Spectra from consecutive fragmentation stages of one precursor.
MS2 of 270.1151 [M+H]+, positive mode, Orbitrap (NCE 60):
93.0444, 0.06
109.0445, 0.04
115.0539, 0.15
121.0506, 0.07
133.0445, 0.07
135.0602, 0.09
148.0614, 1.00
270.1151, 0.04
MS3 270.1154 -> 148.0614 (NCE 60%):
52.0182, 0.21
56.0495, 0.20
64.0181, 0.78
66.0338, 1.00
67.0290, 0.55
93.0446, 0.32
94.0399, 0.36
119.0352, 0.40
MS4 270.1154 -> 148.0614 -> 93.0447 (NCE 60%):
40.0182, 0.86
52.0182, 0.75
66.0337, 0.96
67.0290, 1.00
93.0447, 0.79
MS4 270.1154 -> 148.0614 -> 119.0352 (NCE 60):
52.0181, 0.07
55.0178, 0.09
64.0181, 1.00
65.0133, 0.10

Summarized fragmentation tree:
C14H13FN5+ -(C8H7F)-> C6H6N5+ -(CHN3)-> C5H5N2+
C14H13FN5+ -(C8H7F)-> C6H6N5+ -(CH3N)-> C5H3N4+
Which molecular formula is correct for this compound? C14H12FN5
Canonical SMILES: Fc1cccc2c1CN(c1ncnc3[nH]ncc13)CC2
